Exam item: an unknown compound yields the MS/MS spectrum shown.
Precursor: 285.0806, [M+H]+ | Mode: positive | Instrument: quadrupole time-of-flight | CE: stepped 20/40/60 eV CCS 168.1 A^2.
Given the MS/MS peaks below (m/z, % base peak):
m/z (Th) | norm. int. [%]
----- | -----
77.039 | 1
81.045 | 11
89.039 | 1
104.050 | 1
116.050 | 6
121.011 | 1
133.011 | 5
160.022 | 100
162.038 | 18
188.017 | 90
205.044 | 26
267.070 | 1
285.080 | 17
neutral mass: 284.0732
precursor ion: C14H13N4OS+
formula: C14H12N4OS
rdbe: 11
groups: amide, benzene ring, pyrazole, thiazole
smiles: O=C(NCc1cc[nH]n1)c1cnc(-c2ccccc2)s1
